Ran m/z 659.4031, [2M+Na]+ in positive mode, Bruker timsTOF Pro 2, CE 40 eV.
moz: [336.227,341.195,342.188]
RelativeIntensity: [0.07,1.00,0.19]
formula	C17H26N4O2
fragments	341.195 C17H26N4NaO2+
